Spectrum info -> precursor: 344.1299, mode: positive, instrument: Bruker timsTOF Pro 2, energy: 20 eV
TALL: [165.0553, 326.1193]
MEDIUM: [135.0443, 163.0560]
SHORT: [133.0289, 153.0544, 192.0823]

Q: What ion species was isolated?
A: [M+H]+
Q: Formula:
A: C19H18FNO4
Q: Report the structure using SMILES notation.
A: COc1ccc(CNC(=O)C2CC2c2ccc(F)cc2)cc1C(=O)O
Q: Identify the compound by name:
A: 5-({[2-(4-fluorophenyl)cyclopropyl]formamido}methyl)-2-methoxybenzoic acid
